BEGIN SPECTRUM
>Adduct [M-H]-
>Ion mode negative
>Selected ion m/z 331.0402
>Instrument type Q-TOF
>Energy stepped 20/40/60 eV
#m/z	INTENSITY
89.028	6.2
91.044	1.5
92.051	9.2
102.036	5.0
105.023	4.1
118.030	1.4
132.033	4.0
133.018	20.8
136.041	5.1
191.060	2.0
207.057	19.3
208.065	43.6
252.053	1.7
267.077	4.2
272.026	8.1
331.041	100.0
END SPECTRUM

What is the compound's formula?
C15H12N2O5S
Which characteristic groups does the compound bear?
carboxylic acid; methoxy; aniline nitrogen; nitrile; sulfonamide; benzene ring
What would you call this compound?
3-(4-cyano-2-methoxybenzenesulfonamido)benzoic acid
Structure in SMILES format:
COc1cc(C#N)ccc1S(=O)(=O)Nc1cccc(C(=O)O)c1
